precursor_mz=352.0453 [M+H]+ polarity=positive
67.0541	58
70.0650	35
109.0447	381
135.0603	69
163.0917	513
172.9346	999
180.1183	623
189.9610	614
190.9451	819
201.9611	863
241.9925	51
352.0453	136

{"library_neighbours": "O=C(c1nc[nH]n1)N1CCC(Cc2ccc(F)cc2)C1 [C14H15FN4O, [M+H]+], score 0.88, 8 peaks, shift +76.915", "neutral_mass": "351.0383", "formula": "C15H15BrFN3O", "fragments": "201.9611 C5H5BrN3O+, 180.1183 C11H15FN+, 172.9346 C4H2BrN2O+", "groups": "amide; benzene ring; pyrrolidine; pyrazole; aryl fluoride; aryl bromide", "smiles": "O=C(c1[nH]ncc1Br)N1CCCC1Cc1cccc(F)c1", "instrument": "Orbitrap ID-X", "collision_energy": "NCE 30"}
